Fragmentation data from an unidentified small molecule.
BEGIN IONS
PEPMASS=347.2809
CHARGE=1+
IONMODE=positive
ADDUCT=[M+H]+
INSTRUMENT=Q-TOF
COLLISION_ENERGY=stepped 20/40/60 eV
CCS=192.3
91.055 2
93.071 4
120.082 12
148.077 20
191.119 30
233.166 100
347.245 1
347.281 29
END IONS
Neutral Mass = 346.2733
Precursor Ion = C20H35N4O+
Fragments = 233.166 C14H21N2O+; 191.119 C11H15N2O+; 148.077 C9H10NO+; 120.082 C8H10N+
Formula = C20H34N4O
Rdbe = 6
Groups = amide, tertiary amine, pyridine, piperazine
Name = 6-ethyl-N-[2-(4-ethylpiperazin-1-yl)ethyl]-2-methyl-N-propylpyridine-3-carboxamide
Smiles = CCCN(CCN1CCN(CC)CC1)C(=O)c1ccc(CC)nc1C
